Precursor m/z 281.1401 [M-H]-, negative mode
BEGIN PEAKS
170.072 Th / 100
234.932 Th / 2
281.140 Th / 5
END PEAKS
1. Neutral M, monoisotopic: 282.1481
2. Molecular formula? C16H18N4O
3. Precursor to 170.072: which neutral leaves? C6H9NO
4. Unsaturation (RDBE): 10
5. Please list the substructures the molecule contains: urea; benzene ring; pyrimidine
6. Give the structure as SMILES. CC1(NC(=O)Nc2cnc(-c3ccccc3)nc2)CCC1
7. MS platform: Orbitrap ID-X
8. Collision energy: NCE 20%
